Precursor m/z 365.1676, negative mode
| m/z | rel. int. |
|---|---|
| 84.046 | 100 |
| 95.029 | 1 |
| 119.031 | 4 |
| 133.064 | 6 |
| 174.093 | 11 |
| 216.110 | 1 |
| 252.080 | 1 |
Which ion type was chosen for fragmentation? [M-H]-
Monoisotopic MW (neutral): 366.1744
Formulas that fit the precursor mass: C22H23FN2O2 (+1.4 ppm), C19H24F2N2O3 (-1.7 ppm), C14H28ClFN6S (-5.4 ppm), C27H23F (-9.6 ppm), C16H30O7S (+10.0 ppm); 64 CHNOPSFCl formulas within 10 ppm
What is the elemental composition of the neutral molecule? C22H23FN2O2
functional_groups: amide; lactam; benzene ring; aryl fluoride
Structure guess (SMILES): O=C(NC1(c2ccc(F)cc2)CCC1)c1cccc(CN2CCCC2=O)c1
Instrument: Bruker timsTOF Pro 2
Which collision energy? 60 eV
Collision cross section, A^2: 197.0
